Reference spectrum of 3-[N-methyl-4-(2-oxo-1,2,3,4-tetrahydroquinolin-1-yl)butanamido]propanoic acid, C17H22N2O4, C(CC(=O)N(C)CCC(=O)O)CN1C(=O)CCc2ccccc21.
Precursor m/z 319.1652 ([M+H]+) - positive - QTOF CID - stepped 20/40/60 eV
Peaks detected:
118.065 [13.5] <C8H8N+>, 132.081 [38.4] <C9H10N+>, 146.060 [28.3] <C9H8NO+>, 148.076 [9.7] <C9H10NO+>, 160.076 [17.0] <C10H10NO+>, 170.097 [27.0] <C12H12N+>, 172.100 [27.0] <C11H12N2+>, 174.092 [10.6] <C11H12NO+>, 188.071 [30.3] <C11H10NO2+>, 188.107 [33.1] <C12H14NO+>, 216.102 [100.0] <C13H14NO2+>, 319.166 [22.5] <C17H23N2O4+>
Collision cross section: 173.6
